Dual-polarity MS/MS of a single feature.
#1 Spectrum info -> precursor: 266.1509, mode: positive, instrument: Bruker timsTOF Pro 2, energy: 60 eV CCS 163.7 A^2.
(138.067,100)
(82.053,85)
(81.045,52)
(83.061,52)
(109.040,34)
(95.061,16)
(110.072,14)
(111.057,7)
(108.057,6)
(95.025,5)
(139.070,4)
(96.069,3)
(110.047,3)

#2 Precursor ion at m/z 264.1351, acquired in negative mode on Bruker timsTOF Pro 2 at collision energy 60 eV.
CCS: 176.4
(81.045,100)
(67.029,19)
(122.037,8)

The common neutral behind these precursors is 265.1436 from 266.1509 as [M+H]+, 265.1424 from 264.1351 as [M-H]-.
Q: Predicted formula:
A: C13H19N3O3
Q: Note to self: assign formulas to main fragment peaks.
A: from the [M+H]+ precursor, 138.067 C6H8N3O+, 109.040 C5H5N2O+, 83.061 C4H7N2+, 82.053 C4H6N2+, 81.045 C4H5N2+
Q: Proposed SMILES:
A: Cn1cncc1C(=O)N(CC(=O)O)C1CCCCC1
